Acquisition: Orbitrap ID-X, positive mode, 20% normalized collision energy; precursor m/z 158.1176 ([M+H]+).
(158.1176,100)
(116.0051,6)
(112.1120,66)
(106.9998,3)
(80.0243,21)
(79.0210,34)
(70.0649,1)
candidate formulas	C8H15NO2 (+0.3 ppm)
formula	C8H15NO2
fragments	112.1120 C7H14N+
groups	carboxylic acid, tertiary amine, piperidine
smiles	CC1CCN(CC(=O)O)CC1
name	(4-methylpiperidin-1-yl)acetic acid
